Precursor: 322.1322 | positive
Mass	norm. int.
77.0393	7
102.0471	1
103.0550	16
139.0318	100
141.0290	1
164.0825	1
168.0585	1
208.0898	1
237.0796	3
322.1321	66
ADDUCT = [M+H]+
NEUTRAL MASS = 321.1244
CANDIDATE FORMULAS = C8H22Cl2FN7O (+0.7 ppm), C16H20ClN3O2 (+1.6 ppm), C9H22F3N5S2 (-6.1 ppm), C11H17F6N3O (-8.3 ppm), C11H18ClF2N7 (-9.7 ppm); 45 CHNOPSFCl formulas within 10 ppm
FORMULA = C16H20ClN3O2
PRECURSOR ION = C16H21ClN3O2+
DIAGNOSTIC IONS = 77.0393 = phenyl
SMILES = Cc1cccc(Cl)c1CN1CC(O)C(Oc2cnn(C)c2)C1
NAME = (3R,4R)-1-[(2-chloro-6-methylphenyl)methyl]-4-[(1-methyl-1H-pyrazol-4-yl)oxy]pyrrolidin-3-ol
INSTRUMENT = Bruker timsTOF Pro 2
COLLISION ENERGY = stepped 20/40/60 eV
CCS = 174.4
